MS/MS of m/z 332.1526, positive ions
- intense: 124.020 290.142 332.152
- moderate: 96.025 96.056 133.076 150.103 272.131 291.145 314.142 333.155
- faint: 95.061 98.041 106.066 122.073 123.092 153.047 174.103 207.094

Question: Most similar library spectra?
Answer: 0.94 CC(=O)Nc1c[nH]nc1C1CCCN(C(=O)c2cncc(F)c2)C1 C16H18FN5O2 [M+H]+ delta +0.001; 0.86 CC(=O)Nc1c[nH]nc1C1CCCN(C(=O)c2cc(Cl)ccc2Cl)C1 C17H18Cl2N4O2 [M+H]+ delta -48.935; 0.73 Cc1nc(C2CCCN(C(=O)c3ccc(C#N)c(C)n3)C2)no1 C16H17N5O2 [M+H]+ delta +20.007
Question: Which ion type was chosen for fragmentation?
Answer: [M+H]+
Question: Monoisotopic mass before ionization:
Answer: 331.1445
Question: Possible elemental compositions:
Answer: C14H23FN3O3P (-2.4 ppm), C16H18FN5O2 (+2.6 ppm), C16H26FNOS2 (+4.0 ppm), C13H22ClF4N3 (+4.5 ppm), C11H25NO10 (-7.6 ppm); 45 CHNOPSFCl formulas within 10 ppm
Question: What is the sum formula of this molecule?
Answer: C16H18FN5O2
Question: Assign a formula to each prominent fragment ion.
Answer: 314.142 C16H17FN5O+; 290.142 C14H17FN5O+; 272.131 C14H15FN5+; 207.094 C11H12FN2O+; 133.076 C8H9N2+; 124.020 C6H3FNO+; 106.066 C7H8N+; 96.025 C5H3FN+
Question: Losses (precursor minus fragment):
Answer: H2O (water) to 314.142; C2H2O (ketene) to 290.142
Question: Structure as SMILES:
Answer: CC(=O)Nc1c[nH]nc1C1CCCN(C(=O)c2ccncc2F)C1
Question: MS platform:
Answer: Bruker timsTOF Pro 2
Question: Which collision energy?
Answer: stepped 20/40/60 eV
